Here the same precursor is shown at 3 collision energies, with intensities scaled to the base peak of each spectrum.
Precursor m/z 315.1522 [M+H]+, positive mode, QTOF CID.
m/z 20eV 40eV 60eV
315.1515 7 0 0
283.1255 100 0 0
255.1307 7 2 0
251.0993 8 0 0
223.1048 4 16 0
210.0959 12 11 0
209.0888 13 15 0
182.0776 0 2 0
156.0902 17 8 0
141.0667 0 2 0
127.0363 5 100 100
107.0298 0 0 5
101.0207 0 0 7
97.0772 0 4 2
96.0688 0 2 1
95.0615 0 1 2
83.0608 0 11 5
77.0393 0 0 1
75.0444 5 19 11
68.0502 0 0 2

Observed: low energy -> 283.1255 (C14H17F2N2O2+) base peak; high energy -> 127.0363 (C7H5F2+) base peak.
Q: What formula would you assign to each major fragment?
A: 283.1255 C14H17F2N2O2+; 223.1048 C12H13F2N2+; 209.0888 C11H11F2N2+; 156.0902 C7H12N2O2+; 127.0363 C7H5F2+; 83.0608 C4H7N2+; 75.0444 C3H7O2+
Q: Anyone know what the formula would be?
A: C15H20F2N2O3
Q: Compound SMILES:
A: COC(OC)C(=O)N1CCN(Cc2c(F)cccc2F)CC1
